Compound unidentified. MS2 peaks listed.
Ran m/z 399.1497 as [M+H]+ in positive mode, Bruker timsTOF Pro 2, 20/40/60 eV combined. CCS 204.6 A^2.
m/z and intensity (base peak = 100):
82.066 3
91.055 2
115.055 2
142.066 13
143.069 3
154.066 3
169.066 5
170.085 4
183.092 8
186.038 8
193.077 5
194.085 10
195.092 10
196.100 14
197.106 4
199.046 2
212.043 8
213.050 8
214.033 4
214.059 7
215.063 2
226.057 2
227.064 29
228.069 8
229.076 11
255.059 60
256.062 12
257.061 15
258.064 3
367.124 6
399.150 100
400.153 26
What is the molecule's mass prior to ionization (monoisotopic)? 398.1413
Parent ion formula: C20H23N4O3S+
Peak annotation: 255.059 C14H11N2OS+; 227.064 C13H11N2S+; 213.050 C12H9N2S+
What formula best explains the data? C20H22N4O3S
Functional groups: amide, methoxy, carbamate, benzene ring, pyrrolidine, thiophene, pyrazole
Any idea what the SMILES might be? COC(=O)N1CCC(NC(=O)c2cc3c(C)nn(-c4ccccc4C)c3s2)C1
